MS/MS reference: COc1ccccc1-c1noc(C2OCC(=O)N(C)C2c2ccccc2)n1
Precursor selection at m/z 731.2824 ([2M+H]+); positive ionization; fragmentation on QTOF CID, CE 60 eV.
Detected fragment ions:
strong (>30%): 190.087 [C11H12NO2+] 132.081 [C9H10N+]
medium (5-30%): 134.096 [C9H12N+] 91.055 [C7H7+]
weak (<5%): 175.051 [C9H7N2O2+] 162.092 [C10H12NO+] 149.072 [C8H9N2O+]
CCS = 259.5
